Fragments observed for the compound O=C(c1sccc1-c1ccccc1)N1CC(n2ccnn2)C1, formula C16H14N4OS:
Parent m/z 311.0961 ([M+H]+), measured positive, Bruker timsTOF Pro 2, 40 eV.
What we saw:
strong (>30%): 187.022 [C11H7OS+] 115.055 159.027 [C10H7S+]
